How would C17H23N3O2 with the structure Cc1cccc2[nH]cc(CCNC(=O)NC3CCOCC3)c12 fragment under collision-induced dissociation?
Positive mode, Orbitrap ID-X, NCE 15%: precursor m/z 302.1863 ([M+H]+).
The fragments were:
BEGIN PEAKS
102.0910(89%) C5H12NO+
158.0963(100%) C11H12N+
175.1232(30%) C11H15N2+
201.1025(39%) C12H13N2O+
302.1876(16%) C17H24N3O2+
END PEAKS
